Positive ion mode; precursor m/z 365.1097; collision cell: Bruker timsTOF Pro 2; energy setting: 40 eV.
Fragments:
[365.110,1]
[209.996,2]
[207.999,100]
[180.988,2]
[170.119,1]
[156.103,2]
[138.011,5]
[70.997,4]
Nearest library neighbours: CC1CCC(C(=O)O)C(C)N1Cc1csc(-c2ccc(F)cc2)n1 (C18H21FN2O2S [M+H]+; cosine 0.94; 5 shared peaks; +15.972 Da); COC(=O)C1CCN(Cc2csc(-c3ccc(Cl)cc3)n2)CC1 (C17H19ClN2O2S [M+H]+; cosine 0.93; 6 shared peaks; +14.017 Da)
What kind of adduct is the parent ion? [M+H]+
Give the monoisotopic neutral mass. 364.1012
Possible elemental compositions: C23H18ClFO (-1.6 ppm), C18H21ClN2O2S (+3.3 ppm), C10H22F2N4O4S2 (-7.2 ppm), C9H20ClF2N6O3P (+9.1 ppm); 132 CHNOPSFCl formulas within 10 ppm
Deduce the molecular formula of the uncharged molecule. C18H21ClN2O2S
Fragmentation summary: 207.999 C10H7ClNS+
Any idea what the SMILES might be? c1cc(Cl)ccc1-c1nc(CN2C(C)CCC(C(=O)O)C2C)cs1
What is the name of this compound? rac-(2R,3R,6S)-1-{[2-(4-chlorophenyl)-1,3-thiazol-4-yl]methyl}-2,6-dimethylpiperidine-3-carboxylic acid
